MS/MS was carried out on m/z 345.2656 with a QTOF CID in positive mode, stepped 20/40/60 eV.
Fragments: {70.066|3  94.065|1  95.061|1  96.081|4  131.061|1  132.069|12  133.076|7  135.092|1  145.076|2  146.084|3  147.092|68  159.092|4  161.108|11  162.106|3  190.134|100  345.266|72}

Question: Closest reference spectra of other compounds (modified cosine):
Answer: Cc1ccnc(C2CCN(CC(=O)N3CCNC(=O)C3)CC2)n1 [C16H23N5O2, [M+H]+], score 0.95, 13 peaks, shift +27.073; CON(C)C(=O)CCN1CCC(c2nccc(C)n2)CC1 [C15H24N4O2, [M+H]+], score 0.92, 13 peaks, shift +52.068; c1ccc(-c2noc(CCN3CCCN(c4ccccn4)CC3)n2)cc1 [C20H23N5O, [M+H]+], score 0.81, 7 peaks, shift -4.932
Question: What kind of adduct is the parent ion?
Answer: [M+H]+
Question: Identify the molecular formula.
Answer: C20H32N4O
Question: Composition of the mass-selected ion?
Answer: C20H33N4O+
Question: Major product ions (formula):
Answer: 190.134 C11H16N3+, 147.092 C9H11N2+, 132.069 C8H8N2+
Question: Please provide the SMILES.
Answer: Cc1ccnc(C2CCN(CCC(=O)NCC3CCCCC3)CC2)n1
